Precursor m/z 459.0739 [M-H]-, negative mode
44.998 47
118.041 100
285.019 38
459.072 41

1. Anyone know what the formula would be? C21H15F3N4O3S
2. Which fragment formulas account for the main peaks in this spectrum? 118.041 C6H4N3-
3. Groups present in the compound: amide, sulfone, benzene ring, pyridine, pyrazole, trifluoromethyl
4. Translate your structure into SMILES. O=C(NCc1ccc(S(=O)(=O)c2cccc(C(F)(F)F)c2)cc1)c1cnc2[nH]ncc2c1
5. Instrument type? Orbitrap ID-X
6. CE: NCE 45%
